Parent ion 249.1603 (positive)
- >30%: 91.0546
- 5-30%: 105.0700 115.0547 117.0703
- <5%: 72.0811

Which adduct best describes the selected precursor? [M+H]+. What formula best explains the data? C14H20N2O2. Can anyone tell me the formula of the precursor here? C14H21N2O2+. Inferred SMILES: CC(=C)CNC(=O)NC(CO)Cc1ccccc1. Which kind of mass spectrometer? Bruker timsTOF Pro 2. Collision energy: 40 eV. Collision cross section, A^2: 156.2.
